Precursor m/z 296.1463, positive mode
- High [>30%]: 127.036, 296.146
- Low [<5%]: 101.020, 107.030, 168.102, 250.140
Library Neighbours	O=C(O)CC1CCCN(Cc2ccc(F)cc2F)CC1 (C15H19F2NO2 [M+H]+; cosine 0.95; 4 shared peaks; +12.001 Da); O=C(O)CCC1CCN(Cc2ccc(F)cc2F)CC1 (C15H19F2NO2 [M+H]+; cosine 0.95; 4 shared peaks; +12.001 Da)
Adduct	[M+H]+
Neutral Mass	295.1384
Formula	C16H19F2NO2
Fragments	250.140 C15H18F2N+; 127.036 C7H5F2+; 107.030 C7H4F+
Neutral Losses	CH2O2 (formic acid (or H2O + CO)) to 250.140
Smiles	O=C(O)C1CC2CCCCC2N1Cc1ccc(F)cc1F
Instrument	Bruker timsTOF Pro 2
Collision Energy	stepped 20/40/60 eV
Ccs	161.1
